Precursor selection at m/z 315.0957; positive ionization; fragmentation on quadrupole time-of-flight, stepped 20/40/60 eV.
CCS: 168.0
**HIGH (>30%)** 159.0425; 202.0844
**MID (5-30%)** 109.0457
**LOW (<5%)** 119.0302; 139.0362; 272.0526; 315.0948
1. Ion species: [M+H]+
2. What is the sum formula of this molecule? C14H13F3N2O3
3. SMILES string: CN(Cc1cccc(C(F)(F)F)c1)Cc1nc(C(=O)O)co1
